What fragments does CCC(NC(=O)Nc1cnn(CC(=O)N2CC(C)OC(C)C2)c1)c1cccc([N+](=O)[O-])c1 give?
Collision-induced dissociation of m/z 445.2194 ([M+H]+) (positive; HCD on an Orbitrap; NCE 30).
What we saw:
	282.156 (100)
	265.130 (58)
	98.096 (17)
	224.114 (11)
	136.039 (9)
	207.088 (8)
	264.146 (8)
	247.119 (7)
	139.061 (6)
	164.071 (5)
	128.107 (4)
	156.102 (3)
	302.125 (2)
